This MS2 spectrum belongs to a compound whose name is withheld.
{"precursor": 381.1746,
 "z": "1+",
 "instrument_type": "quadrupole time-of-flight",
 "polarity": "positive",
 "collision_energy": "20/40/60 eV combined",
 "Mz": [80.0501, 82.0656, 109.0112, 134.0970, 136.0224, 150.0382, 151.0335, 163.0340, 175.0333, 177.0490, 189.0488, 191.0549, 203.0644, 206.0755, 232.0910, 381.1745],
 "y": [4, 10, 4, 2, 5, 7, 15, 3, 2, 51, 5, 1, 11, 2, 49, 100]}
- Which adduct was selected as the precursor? [M+H]+
- What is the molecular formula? C21H24N4OS
- Elucidated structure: Cc1cccc(C)c1NC(=O)CN1CCN(c2nc3ccccc3s2)CC1
- What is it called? 2-[4-(1,3-benzothiazol-2-yl)piperazin-1-yl]-N-(2,6-dimethylphenyl)acetamide
